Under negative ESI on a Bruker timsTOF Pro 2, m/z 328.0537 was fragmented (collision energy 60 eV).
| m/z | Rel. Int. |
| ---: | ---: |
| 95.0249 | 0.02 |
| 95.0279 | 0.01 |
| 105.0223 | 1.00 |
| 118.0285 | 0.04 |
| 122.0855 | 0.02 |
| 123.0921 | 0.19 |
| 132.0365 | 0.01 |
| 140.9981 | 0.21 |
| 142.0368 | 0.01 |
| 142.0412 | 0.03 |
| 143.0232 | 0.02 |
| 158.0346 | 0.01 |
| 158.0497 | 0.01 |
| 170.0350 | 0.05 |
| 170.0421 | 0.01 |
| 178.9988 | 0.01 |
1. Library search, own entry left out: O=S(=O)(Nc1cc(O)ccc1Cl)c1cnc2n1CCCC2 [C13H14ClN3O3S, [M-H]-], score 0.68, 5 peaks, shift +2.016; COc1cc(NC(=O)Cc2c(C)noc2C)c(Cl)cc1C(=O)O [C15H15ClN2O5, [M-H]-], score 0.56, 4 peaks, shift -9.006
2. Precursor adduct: [M-H]-
3. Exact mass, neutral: 329.0601
4. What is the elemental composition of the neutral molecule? C13H16ClN3O3S
5. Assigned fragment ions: 123.0921 C7H11N2-
6. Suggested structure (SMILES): CC(C)Cn1cnc(S(=O)(=O)Nc2cc(O)ccc2Cl)c1
